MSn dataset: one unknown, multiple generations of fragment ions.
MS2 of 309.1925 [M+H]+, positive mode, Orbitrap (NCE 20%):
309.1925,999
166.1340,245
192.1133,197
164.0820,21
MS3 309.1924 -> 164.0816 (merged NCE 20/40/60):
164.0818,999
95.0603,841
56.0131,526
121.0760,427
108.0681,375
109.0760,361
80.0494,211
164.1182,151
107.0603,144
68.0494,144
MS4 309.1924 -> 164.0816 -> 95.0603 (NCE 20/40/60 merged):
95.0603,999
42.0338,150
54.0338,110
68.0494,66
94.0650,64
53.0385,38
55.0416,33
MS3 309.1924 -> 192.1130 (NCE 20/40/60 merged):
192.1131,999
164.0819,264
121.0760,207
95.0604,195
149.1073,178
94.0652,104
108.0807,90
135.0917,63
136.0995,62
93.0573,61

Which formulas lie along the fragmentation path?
C15H25N4O3+ -(C7H15NO2)-> C8H10N3O+ -(C3H3NO)-> C5H7N2+
C15H25N4O3+ -(C5H11NO2)-> C10H14N3O+
- Write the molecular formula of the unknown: C15H24N4O3
- Structural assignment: Cn1cncc1C1CCN(C(=O)NCC2COCCO2)CC1
